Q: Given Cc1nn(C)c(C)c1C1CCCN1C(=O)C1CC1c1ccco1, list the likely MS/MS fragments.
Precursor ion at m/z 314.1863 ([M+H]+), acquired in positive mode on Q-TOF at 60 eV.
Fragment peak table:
+++ (>30%): 77.039	79.054. ++ (5-30%): 107.050	70.065	147.092	123.093	111.091. + (<5%): 135.093	137.108	133.076	149.108	81.034.
CCS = 179.1
